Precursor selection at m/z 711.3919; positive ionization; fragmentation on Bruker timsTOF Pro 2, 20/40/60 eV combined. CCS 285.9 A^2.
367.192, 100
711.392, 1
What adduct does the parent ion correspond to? [2M+Na]+. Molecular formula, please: C19H25FN4O.
